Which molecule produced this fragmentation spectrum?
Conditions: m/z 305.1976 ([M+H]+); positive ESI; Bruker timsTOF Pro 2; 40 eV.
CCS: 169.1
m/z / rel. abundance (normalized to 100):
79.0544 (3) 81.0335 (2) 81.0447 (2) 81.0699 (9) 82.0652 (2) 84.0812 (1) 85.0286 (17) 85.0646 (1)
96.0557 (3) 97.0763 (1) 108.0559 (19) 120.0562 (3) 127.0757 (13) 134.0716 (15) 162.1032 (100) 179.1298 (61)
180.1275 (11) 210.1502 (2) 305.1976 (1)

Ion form [M+H]+; neutral M computed as 305.1976 - 1.0073 = 304.1903.
Note: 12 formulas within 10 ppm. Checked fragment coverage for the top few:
C16H24N4O2 +1.3 ppm, 100%
C14H29N2O3P -4.1 ppm, 100%
C15H29ClN2O2 -4.7 ppm, 93%
C9H21FN10O +6.4 ppm, 93%
Tie-break: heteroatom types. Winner C16H24N4O2 (+1.3 ppm, RDBE 7); runner-up C14H29N2O3P needs more element kinds.
Candidate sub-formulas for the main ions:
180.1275 C10H16N2O+, loss of C6H9N2O
179.1298 C9H15N4+, loss of C7H10O2
162.1032 C9H12N3+, loss of C7H13NO2
134.0716 C7H8N3+, loss of C9H17NO2
127.0757 C7H11O2+, loss of C9H14N4
120.0562 C6H6N3+, loss of C10H19NO2
108.0559 C5H6N3+, loss of C11H19NO2
85.0286 C4H5O2+, loss of C12H20N4
81.0699 C6H9+, loss of C10H16N4O2
Here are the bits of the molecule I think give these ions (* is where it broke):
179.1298 *NC1CCCN(c2cccnn2)C1
162.1032 *C1CCCN(c2cccnn2)C1
127.0757 *C(=O)CCC1CCCO1
Everything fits O=C(CCC1CCCO1)NC1CCCN(c2cccnn2)C1, a C16H24N4O2 molecule.
Isomeric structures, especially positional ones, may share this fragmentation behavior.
